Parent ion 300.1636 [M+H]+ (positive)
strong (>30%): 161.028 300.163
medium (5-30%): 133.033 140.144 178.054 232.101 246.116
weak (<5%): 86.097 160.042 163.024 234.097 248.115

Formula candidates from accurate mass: C10H20F3N5O2 (-2.0 ppm), C15H25NO3S (+2.7 ppm), C13H22FN5S (-5.6 ppm), C14H28Cl2FN (-6.6 ppm); 18 CHNOPSFCl formulas within 10 ppm
Candidate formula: C15H25NO3S
Fragmentation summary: 246.116 C11H20NO3S+, 232.101 C10H18NO3S+, 178.054 C6H12NO3S+, 161.028 C6H9O3S+, 140.144 C9H18N+, 133.033 C5H9O2S+
Give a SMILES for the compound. O=C(C1CCS(=O)(=O)CC1)N(CC1CCC1)CC1CC1
Instrument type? Bruker timsTOF Pro 2
Which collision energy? 20 eV
Collision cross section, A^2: 170.5
